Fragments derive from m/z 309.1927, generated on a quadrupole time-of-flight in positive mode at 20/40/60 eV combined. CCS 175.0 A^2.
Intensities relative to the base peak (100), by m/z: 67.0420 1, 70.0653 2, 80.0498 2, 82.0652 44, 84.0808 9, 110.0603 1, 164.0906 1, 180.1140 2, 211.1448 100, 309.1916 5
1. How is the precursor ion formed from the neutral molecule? [M+H]+
2. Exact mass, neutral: 308.1848
3. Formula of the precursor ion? C15H25N4O3+
4. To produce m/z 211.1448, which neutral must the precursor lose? C4H6N2O
5. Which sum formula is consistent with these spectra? C15H24N4O3
6. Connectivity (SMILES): CCc1nc(C2CCCN2CC(=O)NCC2CCOC2)no1
